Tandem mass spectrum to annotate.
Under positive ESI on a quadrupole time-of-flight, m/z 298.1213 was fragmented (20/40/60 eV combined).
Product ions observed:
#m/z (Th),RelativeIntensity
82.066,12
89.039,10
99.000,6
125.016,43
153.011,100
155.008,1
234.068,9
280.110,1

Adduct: [M+H]+
Formula: C15H20ClNO3
Smiles: OC1(CNC(=O)c2cccc(C)c2Cl)CC(OCC)C1
